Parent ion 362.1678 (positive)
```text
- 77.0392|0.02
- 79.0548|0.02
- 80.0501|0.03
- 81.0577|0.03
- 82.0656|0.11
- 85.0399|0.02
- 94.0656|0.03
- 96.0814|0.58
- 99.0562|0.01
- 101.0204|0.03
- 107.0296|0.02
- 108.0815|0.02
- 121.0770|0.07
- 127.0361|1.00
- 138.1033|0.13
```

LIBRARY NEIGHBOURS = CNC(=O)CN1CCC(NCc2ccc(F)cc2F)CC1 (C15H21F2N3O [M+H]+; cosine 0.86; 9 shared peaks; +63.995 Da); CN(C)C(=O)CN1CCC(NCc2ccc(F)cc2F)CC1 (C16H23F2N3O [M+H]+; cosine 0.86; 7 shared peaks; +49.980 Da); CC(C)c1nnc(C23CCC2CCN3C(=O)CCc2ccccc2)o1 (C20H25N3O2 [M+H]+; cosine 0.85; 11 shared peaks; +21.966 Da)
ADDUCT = [M+H]+
CANDIDATE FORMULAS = C19H21F2N3O2 (+0.9 ppm), C12H21F2N9S (-1.0 ppm), C11H28N3O8P (-2.4 ppm), C25H19N3 (+7.3 ppm), C15H27ClF3NO3 (-7.3 ppm); 65 CHNOPSFCl formulas within 10 ppm
FORMULA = C19H21F2N3O2
FRAGMENTS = 127.0361 C7H5F2+; 96.0814 C6H10N+; 94.0656 C6H8N+; 82.0656 C5H8N+
SMILES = Cc1nnc(C23CCC2CCN3C(=O)CCCc2c(F)cccc2F)o1
INSTRUMENT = Bruker timsTOF Pro 2
COLLISION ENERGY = 60 eV
CCS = 179.1
